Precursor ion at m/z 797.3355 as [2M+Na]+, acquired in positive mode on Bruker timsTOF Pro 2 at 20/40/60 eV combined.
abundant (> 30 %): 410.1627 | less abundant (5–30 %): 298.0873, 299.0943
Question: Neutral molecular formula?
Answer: C19H25N5O2S
Question: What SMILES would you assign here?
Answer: Cc1ccccc1-n1c(SC(C)C(=O)NC2CC2)nnc1N1CCOCC1
